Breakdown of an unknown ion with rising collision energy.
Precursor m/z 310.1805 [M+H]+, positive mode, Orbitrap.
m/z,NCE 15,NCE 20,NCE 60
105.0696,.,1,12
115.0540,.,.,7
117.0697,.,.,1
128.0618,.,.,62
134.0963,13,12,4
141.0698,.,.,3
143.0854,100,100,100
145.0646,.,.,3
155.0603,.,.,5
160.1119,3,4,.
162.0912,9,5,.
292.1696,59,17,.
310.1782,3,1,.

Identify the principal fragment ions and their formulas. 292.1696 C20H22NO+, 143.0854 C11H11+, 134.0963 C9H12N+, 128.0618 C10H8+, 105.0696 C8H9+. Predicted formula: C20H23NO2. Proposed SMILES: c1ccc(CC(=O)NCC2(O)CCc3ccccc3C2)cc1C.
